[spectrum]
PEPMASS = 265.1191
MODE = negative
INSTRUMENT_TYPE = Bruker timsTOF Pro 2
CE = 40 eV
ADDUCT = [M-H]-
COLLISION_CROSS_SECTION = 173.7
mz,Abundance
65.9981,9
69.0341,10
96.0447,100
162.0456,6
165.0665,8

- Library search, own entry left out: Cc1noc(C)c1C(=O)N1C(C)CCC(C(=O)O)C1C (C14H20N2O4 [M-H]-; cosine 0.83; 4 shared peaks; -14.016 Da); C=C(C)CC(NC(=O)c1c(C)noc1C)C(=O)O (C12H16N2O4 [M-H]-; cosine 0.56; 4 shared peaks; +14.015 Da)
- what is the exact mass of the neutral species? 266.1267
- Which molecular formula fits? C13H18N2O4
- For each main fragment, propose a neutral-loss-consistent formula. 96.0447 C5H6NO-, 69.0341 C4H5O-, 65.9981 C3NO-
- In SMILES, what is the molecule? Cc1noc(C)c1C(=O)N1CC(C(=O)O)CCC1C
